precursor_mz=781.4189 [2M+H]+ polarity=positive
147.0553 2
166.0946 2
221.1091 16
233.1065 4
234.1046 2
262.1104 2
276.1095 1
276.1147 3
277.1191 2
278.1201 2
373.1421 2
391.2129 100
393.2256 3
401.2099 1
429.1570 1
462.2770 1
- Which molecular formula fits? C23H26N4O2
- For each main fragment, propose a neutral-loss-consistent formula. 391.2129 C23H27N4O2+, 233.1065 C16H13N2+
- Substructures: alcohol, urea, benzene ring, pyrazole
- Annotation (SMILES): O=C(NCc1cn(-c2ccccc2)nc1-c1ccccc1)NC1CCC(O)CC1
- Instrument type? Bruker timsTOF Pro 2
- CE: 20/40/60 eV combined
- Collision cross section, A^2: 273.5
